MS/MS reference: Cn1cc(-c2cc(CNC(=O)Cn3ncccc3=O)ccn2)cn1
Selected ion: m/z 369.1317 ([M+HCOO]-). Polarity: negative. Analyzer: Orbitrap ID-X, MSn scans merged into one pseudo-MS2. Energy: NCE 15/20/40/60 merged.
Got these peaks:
BEGIN PEAKS
• 44.998 — 1000
• 109.041 — 803 = C5H5N2O-
• 81.022 — 460
• 323.126 — 272 = C16H15N6O2-
• 82.030 — 115
END PEAKS
